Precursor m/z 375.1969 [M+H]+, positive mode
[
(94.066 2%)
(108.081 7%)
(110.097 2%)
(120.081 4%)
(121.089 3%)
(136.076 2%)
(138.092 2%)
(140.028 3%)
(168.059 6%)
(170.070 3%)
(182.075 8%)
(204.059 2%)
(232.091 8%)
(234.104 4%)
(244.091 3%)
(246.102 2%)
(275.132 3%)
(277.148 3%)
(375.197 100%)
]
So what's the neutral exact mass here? 374.1889
Molecular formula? C18H26N6OS
Any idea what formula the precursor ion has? C18H27N6OS+
double_bond_equivalents: 9
Functional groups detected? tertiary amine; thioether; piperidine; pyrrolidine
Annotated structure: CCSc1cncc(N2CC3CN(C)CCC3(c3nc(CC)no3)C2)n1
Which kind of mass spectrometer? Bruker timsTOF Pro 2
Energy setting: stepped 20/40/60 eV
CCS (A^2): 190.1
